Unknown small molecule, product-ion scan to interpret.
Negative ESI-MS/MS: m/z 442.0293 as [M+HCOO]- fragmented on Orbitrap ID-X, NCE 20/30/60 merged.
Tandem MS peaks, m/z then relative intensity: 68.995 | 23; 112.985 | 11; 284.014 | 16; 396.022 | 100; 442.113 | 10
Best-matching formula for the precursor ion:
C17H11ClF6NO4-
Fragment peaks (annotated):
396.022 C16H9ClF6NO2-; 68.995 CF3-
What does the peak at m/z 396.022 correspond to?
C16H9ClF6NO2-
From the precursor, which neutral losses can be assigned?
CH2O2 (formic acid from the adduct) to 396.022
Molecular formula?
C16H10ClF6NO2
What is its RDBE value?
9
Moieties:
amide; alcohol; benzene ring; trifluoromethyl; aryl chloride
2D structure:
O=C(Nc1ccc(C(O)(C(F)(F)F)C(F)(F)F)cc1)c1ccccc1Cl
